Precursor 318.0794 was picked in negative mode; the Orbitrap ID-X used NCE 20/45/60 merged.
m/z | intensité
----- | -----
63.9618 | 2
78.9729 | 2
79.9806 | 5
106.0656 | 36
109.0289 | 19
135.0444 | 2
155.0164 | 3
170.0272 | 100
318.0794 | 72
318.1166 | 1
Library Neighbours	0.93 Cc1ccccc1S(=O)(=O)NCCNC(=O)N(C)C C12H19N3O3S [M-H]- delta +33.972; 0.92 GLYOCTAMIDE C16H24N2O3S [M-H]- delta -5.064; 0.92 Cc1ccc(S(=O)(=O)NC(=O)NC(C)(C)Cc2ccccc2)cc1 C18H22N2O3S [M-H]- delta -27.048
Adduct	[M-H]-
Candidate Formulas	C9H12ClF2N9 (-1.7 ppm), C16H17NO4S (-3.6 ppm), C12H13N7O2S (+4.8 ppm); 31 CHNOPSFCl formulas within 5 ppm
Formula	C16H17NO4S
Fragments	170.0272 C7H8NO2S-, 109.0289 C6H5O2-, 106.0656 C7H8N-, 79.9806 H2NO2S-
Smiles	C(NS(=O)(=O)c1ccc(C)cc1)C1COc2ccccc2O1
